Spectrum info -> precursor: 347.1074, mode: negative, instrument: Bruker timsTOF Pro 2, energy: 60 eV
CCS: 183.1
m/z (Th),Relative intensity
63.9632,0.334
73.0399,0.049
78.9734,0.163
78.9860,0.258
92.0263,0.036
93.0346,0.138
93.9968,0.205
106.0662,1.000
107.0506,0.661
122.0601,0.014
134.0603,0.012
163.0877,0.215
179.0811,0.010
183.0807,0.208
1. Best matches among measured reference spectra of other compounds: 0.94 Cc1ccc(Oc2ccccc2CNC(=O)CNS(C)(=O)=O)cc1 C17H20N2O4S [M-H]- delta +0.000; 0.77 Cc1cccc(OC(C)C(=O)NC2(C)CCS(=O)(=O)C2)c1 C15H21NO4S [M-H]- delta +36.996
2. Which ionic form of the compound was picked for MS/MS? [M-H]-
3. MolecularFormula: C17H20N2O4S
4. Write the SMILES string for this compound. Cc1ccccc1Oc1ccccc1CNC(=O)CNS(C)(=O)=O
